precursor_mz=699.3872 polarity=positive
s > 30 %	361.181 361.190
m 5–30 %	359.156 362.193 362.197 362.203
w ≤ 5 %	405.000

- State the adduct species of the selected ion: [2M+Na]+
- Give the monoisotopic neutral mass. 338.1994
- Identify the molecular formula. C21H26N2O2
- Annotated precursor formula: C42H52N4NaO4+
- Which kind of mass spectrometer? Bruker timsTOF Pro 2
- CE: 60 eV
- Collision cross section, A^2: 266.4
